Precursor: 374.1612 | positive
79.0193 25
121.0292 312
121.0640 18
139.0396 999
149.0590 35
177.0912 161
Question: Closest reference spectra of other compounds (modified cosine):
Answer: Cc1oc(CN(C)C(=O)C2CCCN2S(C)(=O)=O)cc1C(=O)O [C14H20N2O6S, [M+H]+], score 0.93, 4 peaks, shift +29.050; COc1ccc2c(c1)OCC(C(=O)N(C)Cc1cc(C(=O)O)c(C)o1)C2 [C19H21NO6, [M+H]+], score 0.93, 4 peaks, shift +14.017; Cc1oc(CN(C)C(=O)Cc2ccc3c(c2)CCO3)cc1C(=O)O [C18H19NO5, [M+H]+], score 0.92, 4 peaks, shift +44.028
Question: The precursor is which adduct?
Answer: [M+H]+
Question: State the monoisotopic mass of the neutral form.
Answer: 373.1525
Question: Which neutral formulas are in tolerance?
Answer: C18H28FNO2S2 (-1.7 ppm), C18H23ClF3N3 (+1.8 ppm), C20H23NO6 (+3.7 ppm), C16H25FN3O4P (-7.4 ppm), C16H25ClFN5S (+9.6 ppm); 72 CHNOPSFCl formulas within 10 ppm
Question: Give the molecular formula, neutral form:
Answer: C20H23NO6
Question: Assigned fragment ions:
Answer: 177.0912 C11H13O2+, 149.0590 C9H9O2+, 139.0396 C7H7O3+, 121.0292 C7H5O2+
Question: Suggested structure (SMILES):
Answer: CCOc1ccc2c(c1)CC(C(=O)N(C)Cc1cc(C(=O)O)c(C)o1)CO2
Question: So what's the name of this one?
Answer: 5-{[1-(6-ethoxy-3,4-dihydro-2H-1-benzopyran-3-yl)-N-methylformamido]methyl}-2-methylfuran-3-carboxylic acid
Question: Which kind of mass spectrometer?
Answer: Bruker timsTOF Pro 2
Question: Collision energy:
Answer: 40 eV
Question: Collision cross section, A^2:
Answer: 265.9
